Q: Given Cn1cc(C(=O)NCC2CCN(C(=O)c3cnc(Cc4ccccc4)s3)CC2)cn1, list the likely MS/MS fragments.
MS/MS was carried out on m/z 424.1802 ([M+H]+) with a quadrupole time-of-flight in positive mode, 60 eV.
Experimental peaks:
> 109.0401, 1.00 [C5H5N2O+]
> 91.0547, 0.24 [C7H7+]
> 174.0376, 0.14 [C10H8NS+]
